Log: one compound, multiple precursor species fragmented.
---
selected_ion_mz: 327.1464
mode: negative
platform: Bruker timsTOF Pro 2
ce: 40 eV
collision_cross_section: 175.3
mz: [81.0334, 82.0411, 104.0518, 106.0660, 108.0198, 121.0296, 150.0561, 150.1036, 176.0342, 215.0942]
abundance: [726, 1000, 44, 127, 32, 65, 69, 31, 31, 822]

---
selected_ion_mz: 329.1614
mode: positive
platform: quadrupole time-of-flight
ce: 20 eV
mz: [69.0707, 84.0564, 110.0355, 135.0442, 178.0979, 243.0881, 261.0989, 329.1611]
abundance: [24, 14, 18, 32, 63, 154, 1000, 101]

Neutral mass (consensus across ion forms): 328.1537 from 327.1464 as [M-H]-; 328.1541 from 329.1614 as [M+H]+
1. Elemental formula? C17H20N4O3
2. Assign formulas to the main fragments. from the [M-H]- precursor, 215.0942 C11H11N4O-; 150.0561 C8H8NO2-; 121.0296 C7H5O2-; 106.0660 C7H8N-; 82.0411 C3H4N3-
3. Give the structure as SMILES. CC(C1CC1)n1cc(NC(=O)NCc2ccc(C(=O)O)cc2)cn1
